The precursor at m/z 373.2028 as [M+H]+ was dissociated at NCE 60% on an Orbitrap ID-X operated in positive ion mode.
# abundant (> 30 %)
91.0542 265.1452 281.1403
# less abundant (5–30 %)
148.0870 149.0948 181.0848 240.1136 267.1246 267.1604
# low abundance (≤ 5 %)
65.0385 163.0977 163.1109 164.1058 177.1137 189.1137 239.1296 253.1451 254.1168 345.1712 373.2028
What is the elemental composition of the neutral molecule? C23H24N4O. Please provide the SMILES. c1ccc(CNc2nc(N3CCOc4ccccc43)nc3c2CCCC3)cc1.
